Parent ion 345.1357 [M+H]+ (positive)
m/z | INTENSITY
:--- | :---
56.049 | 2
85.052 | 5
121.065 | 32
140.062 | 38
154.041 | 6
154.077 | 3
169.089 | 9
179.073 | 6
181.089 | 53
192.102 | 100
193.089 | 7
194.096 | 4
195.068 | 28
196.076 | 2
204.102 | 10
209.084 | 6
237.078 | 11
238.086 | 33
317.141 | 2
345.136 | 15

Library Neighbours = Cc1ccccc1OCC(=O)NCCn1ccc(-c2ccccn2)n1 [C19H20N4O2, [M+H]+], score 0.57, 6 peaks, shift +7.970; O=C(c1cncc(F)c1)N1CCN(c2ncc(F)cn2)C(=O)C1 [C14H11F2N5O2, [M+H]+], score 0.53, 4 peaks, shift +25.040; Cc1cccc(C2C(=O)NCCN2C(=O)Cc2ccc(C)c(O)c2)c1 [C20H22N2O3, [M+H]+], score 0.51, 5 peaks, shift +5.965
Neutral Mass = 344.1285
Formula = C17H17FN4O3
Fragments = 237.078 C10H10FN4O2+; 204.102 C12H14NO2+; 195.068 C8H8FN4O+; 192.102 C11H14NO2+; 181.089 C8H10FN4+; 169.089 C7H10FN4+; 140.062 C6H7FN3+; 121.065 C8H9O+
Smiles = Cc1ccccc1OCC(=O)N1CCN(c2ncc(F)cn2)C(=O)C1
Instrument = Orbitrap ID-X
Collision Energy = 30% (normalized)
